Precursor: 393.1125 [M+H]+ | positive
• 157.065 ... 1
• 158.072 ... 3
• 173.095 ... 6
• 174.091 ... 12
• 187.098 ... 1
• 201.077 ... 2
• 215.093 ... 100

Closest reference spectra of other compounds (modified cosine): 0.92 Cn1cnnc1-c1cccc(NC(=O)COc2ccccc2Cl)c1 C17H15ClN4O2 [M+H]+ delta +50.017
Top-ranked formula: C21H17ClN4O2
Main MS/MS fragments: 215.093 C11H11N4O+; 174.091 C11H12NO+; 158.072 C9H8N3+
Calculate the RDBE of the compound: 15
Please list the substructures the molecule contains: amide, benzene ring, aryl chloride
Assigned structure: Cn1cnnc1-c1cccc(NC(=O)COc2ccc(Cl)c3ccccc23)c1
Instrument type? Bruker timsTOF Pro 2
Which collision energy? 40 eV
CCS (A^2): 198.7
